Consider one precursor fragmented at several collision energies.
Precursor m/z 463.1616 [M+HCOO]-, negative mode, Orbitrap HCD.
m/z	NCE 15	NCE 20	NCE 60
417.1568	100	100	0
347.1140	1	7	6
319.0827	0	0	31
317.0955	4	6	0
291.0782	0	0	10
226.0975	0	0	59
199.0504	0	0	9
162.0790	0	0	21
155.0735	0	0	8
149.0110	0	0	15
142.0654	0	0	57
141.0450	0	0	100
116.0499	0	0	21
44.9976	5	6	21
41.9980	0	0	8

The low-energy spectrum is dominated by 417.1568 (C23H21N4O4-), the high-energy spectrum by 141.0450 (C9H5N2-).
Q: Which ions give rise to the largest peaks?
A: 417.1568 C23H21N4O4-, 319.0827 C17H11N4O3-, 226.0975 C13H12N3O-, 142.0654 C10H8N-, 141.0450 C9H5N2-, 116.0499 C8H6N-
Q: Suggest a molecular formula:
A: C23H22N4O4
Q: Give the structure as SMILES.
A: CCCc1nnc(-c2cc3ccccc3n2CC(=O)Nc2ccc3c(c2)OCCO3)o1
